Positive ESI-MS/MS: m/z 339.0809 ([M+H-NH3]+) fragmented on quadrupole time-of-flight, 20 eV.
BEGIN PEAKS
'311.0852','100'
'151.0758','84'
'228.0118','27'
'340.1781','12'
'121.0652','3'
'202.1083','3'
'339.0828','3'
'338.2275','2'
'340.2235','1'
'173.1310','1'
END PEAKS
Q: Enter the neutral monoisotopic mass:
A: 355.0991
Q: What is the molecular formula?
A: C18H17N3O3S
Q: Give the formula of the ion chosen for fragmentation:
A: C18H15N2O3S+
Q: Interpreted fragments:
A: 311.0852 C17H15N2O2S+; 228.0118 C12H6NO2S+
Q: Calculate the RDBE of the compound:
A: 12
Q: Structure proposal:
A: N1(C(=O)c2csc(-c3cc4ccccc4o3)n2)CCCCC1C(N)=O
Q: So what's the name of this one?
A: 1-[2-(1-benzofuran-2-yl)-1,3-thiazole-4-carbonyl]piperidine-2-carboxamide
